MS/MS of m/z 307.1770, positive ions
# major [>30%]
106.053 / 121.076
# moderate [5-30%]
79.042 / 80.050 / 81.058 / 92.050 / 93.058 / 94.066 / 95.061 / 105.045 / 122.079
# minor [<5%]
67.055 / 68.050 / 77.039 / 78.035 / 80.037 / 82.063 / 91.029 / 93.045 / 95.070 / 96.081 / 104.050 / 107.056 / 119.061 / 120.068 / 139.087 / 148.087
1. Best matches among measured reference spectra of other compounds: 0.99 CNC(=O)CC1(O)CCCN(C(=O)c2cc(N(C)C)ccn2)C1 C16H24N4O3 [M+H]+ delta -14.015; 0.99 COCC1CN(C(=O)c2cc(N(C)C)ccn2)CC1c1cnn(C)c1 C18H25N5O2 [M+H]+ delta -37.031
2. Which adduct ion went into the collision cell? [M+H]+
3. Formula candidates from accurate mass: C15H22N4O3 (+1.7 ppm), C12H23FN4O4 (-2.0 ppm), C15H30O2S2 (+3.3 ppm), C15H22F4N2 (-7.1 ppm); 15 CHNOPSFCl formulas within 10 ppm
4. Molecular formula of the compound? C15H22N4O3
5. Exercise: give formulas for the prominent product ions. 121.076 C7H9N2+; 106.053 C6H6N2+; 94.066 C6H8N+; 93.058 C6H7N+; 79.042 C5H5N+
6. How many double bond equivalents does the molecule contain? 7
7. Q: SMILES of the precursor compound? CN(C)c1ccnc(C(=O)N2CCCC(O)(CC(N)=O)C2)c1
8. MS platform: Bruker timsTOF Pro 2
9. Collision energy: 60 eV
10. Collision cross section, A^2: 171.5
